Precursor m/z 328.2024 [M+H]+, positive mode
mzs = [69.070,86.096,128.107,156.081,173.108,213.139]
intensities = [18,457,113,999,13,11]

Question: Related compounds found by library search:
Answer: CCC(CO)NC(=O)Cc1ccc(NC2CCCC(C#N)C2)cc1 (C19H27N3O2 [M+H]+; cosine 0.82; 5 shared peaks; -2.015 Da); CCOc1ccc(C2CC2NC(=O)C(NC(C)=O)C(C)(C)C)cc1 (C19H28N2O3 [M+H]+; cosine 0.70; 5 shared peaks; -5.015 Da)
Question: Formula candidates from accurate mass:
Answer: C12H25N9S (-0.7 ppm), C19H25N3O2 (+1.4 ppm), C16H29N3O2S (-8.9 ppm), C14H23F2N7 (-9.7 ppm); 27 CHNOPSFCl formulas within 10 ppm
Question: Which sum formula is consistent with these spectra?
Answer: C19H25N3O2
Question: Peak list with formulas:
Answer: 156.081 C11H10N+; 128.107 C7H14NO+; 86.096 C5H12N+
Question: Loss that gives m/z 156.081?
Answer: C8H16N2O2
Question: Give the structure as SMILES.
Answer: CC(=O)NC(C(=O)NCCc1cccc2cccnc12)C(C)(C)C
Question: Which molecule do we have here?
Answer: (2S)-2-acetamido-3,3-dimethyl-N-[2-(quinolin-8-yl)ethyl]butanamide
Question: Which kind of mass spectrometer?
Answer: Bruker timsTOF Pro 2
Question: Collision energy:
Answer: 40 eV
Question: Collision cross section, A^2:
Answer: 180.8
